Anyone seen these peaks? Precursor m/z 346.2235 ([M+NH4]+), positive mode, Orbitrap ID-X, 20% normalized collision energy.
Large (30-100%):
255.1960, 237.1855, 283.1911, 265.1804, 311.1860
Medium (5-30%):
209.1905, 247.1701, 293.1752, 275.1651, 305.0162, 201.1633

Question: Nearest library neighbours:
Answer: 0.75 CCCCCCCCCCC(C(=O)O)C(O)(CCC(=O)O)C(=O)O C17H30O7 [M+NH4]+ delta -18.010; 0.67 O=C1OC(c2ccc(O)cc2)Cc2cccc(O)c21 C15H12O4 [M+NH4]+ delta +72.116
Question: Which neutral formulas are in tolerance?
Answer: C18H32OS2 (+0.7 ppm), C18H24N4O2 (-0.8 ppm), C17H28O6 (+3.3 ppm), C13H27F3N4S (-3.6 ppm); 16 CHNOPSFCl formulas within 5 ppm
Question: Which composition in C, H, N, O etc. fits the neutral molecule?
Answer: C17H28O6
Question: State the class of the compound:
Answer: Organic acids and derivatives > Carboxylic acids and derivatives > Tricarboxylic acids and derivatives
Question: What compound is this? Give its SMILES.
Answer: CCCCCCCCCCC(C(=O)O)C1(C(=O)O)CCC(=O)O1
Question: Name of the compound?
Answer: Spiculisporic acid
